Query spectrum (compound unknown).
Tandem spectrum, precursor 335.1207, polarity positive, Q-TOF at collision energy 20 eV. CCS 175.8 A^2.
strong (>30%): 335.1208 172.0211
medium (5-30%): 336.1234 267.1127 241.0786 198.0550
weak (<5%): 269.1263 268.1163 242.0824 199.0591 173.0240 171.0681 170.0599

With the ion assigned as [M+H]+, the free molecule has mass 335.1207 - 1.0073 = 334.1134.
Mass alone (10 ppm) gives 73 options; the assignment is C17H16F2N2O3, error +1.6 ppm, RDBE 10.
Main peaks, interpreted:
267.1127 C16H15N2O2+, loss of CH2F2O
241.0786 C11H11F2N2O2+, loss of C6H6O
172.0211 C7H4F2NO2+, loss of C10H13NO
For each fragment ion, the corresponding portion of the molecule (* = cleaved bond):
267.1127 *c1cc(C(=O)N2CCC(Oc3ccccc3)C2)ccn1
241.0786 *C1CCN(C(=O)c2ccnc(OC(F)F)c2)C1
172.0211 *C(=O)c1ccnc(OC(F)F)c1
Structure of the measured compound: 2-(difluoromethoxy)-4-[(3R)-3-phenoxypyrrolidine-1-carbonyl]pyridine, C17H16F2N2O3, O=C(c1ccnc(OC(F)F)c1)N1CCC(Oc2ccccc2)C1.
